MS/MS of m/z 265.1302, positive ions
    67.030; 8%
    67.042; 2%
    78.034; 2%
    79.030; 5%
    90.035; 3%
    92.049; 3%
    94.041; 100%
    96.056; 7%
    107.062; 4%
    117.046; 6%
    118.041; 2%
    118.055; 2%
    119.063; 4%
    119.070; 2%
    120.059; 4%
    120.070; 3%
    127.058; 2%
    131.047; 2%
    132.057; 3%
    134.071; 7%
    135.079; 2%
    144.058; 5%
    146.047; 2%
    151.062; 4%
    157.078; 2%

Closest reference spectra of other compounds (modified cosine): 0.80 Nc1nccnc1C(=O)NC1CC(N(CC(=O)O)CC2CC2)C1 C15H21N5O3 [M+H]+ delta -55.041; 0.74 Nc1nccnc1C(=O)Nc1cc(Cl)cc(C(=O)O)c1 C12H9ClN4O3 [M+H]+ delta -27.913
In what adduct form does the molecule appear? [M+H]+
Mass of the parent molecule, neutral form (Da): 264.1222
Candidate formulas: C12H16N4O3 (+2.6 ppm), C7H17ClN8O (+5.8 ppm), C7H16F4N4O2 (+7.5 ppm); 12 CHNOPSFCl formulas within 10 ppm
State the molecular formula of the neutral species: C12H16N4O3
Which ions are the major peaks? 151.062 C6H7N4O+, 144.058 C8H6N3+, 96.056 C4H6N3+, 94.041 C4H4N3+, 79.030 C4H3N2+
Proper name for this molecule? 3-[1-(3-aminopyrazin-2-yl)-N-cyclopropylformamido]-2-methylpropanoic acid
In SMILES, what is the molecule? CC(CN(C(=O)c1nccnc1N)C1CC1)C(=O)O
Instrument: Bruker timsTOF Pro 2
Which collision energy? 60 eV
Collision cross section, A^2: 155.2
